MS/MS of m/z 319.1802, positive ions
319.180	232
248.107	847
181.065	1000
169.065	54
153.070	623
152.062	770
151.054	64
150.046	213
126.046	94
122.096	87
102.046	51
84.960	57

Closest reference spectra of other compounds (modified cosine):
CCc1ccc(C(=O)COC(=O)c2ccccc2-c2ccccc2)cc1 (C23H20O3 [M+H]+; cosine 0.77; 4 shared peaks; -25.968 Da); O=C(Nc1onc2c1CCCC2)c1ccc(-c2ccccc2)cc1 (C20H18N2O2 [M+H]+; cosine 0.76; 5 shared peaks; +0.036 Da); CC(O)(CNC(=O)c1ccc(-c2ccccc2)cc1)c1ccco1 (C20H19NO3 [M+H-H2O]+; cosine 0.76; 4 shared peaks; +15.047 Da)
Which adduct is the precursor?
[M+H]+
Anyone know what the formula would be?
C21H22N2O
Which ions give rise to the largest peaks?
248.107 C17H14NO+, 181.065 C13H9O+, 153.070 C12H9+, 152.062 C12H8+, 122.096 C8H12N+
Canonical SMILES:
O=C(NCC#CCN1CCCC1)c1ccc(-c2ccccc2)cc1
Instrument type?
Orbitrap ID-X, MSn scans merged into one pseudo-MS2
CE:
merged NCE 20/30/40/60
